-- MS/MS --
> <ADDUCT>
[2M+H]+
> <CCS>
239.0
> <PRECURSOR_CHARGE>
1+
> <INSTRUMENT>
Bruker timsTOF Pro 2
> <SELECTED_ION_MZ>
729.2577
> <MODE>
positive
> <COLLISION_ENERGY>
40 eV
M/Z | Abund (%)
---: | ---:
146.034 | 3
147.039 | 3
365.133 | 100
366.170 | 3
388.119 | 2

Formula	C16H15F3N6O
